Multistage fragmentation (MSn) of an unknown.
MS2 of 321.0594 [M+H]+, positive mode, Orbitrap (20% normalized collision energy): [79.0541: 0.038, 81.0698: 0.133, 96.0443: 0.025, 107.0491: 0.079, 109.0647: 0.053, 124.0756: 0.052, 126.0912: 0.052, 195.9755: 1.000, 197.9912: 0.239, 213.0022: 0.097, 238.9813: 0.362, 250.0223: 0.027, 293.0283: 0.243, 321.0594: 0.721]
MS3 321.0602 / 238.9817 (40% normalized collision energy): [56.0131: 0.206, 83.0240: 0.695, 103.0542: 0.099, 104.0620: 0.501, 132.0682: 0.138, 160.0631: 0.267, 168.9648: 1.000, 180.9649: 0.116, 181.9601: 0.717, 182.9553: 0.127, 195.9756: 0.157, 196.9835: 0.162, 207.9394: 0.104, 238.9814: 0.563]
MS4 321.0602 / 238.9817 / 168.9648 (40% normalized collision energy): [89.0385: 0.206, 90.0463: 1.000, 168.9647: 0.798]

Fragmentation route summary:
C15H18BrN2O+, minus C6H10 gives C9H8BrN2O+
{"formula": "C15H17BrN2O", "smiles": "CC(=NNC(=O)C1CC12CCC2)c1ccc(Br)cc1"}
